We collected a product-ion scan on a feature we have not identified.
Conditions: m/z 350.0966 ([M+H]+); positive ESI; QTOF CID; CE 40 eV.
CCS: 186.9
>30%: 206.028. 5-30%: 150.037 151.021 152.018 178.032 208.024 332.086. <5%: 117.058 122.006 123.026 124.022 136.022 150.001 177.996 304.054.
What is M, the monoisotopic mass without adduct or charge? 349.0885. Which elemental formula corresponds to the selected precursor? C19H16N3O2S+. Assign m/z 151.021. C8H7OS+. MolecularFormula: C19H15N3O2S. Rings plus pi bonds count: 14. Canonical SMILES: O=C1CCSc2ccc(C(=O)Nc3cccc4cccnc34)cc2N1.
